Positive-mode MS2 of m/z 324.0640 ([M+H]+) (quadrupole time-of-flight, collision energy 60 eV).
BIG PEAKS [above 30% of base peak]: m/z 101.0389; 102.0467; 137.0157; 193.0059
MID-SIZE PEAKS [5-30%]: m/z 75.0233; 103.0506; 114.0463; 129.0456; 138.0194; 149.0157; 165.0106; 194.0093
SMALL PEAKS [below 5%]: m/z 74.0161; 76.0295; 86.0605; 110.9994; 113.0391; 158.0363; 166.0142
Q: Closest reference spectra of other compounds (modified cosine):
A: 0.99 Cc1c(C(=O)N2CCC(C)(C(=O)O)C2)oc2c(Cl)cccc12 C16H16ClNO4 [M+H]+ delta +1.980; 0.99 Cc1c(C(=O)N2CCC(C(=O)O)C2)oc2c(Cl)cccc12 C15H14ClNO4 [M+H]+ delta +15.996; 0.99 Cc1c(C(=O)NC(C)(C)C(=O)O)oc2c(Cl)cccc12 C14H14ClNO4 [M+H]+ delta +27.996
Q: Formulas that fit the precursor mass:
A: C11H15FNO7P (-0.9 ppm), C15H14ClNO5 (+2.1 ppm), C19H11F2NS (-4.0 ppm), C19H14ClNS (+9.8 ppm); 80 CHNOPSFCl formulas within 10 ppm
Q: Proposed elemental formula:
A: C15H14ClNO5
Q: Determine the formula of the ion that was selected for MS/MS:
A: C15H15ClNO5+
Q: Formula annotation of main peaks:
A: 137.0157 C8H6Cl+; 102.0467 C8H6+; 101.0389 C8H5+
Q: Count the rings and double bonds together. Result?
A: 9
Q: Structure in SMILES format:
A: Cc1c(C(=O)N2CCOCC2C(=O)O)oc2c(Cl)cccc12
Q: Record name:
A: 4-(7-chloro-3-methyl-1-benzofuran-2-carbonyl)morpholine-3-carboxylic acid
